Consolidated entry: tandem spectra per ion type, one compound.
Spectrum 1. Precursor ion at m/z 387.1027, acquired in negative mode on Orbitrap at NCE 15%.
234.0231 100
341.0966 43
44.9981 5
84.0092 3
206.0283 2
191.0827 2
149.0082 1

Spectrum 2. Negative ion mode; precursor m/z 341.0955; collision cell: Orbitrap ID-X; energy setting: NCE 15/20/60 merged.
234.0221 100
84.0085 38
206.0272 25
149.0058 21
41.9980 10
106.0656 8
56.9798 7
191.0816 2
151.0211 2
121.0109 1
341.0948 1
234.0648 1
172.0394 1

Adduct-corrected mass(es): 342.1045 from 387.1027 as [M+HCOO]-, 342.1028 from 341.0955 as [M-H]-.
From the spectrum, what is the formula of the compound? C18H18N2O3S. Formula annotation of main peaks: from the [M+HCOO]- precursor, 341.0966 C18H17N2O3S-; 234.0231 C11H8NO3S-; 84.0092 C3H2NO2-. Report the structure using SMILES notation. Cc1ccccc1NC(=O)NCC(O)c1ccc(-c2ccco2)s1.
